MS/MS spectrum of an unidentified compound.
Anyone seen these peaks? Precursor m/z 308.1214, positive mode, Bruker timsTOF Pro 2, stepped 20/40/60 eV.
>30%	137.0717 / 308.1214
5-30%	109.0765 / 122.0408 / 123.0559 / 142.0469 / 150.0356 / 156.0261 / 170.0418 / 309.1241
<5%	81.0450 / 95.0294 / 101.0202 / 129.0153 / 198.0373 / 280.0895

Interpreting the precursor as [M+H]+ gives M = 308.1214 - 1.0073, i.e. 307.1141 Da.
Elemental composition C15H15F2N3O2 (+2.9 ppm, RDBE 9), picked from 36 formulas within 10 ppm.
Main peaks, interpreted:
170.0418 C8H6F2NO+, loss of C7H10N2O
156.0261 C7H4F2NO+, loss of C8H12N2O
142.0469 C7H6F2N+, loss of C8H10N2O2
129.0153 C6H3F2O+, loss of C9H13N3O
109.0765 C6H9N2+, loss of C9H7F2NO2
101.0202 C5H3F2+, loss of C10H13N3O2
81.0450 C4H5N2+, loss of C11H11F2NO2
Each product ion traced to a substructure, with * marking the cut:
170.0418 *N1CCOc2c1ccc(F)c2F
129.0153 *Oc1c(*)ccc(F)c1F
109.0765 *c1cc(CC)nn1C
81.0450 *c1cc(*)n(C)n1
Which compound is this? 4-(3-ethyl-1-methyl-1H-pyrazole-5-carbonyl)-7,8-difluoro-3,4-dihydro-2H-1,4-benzoxazine, C15H15F2N3O2, SMILES CCc1cc(C(=O)N2CCOc3c2ccc(F)c3F)n(C)n1.
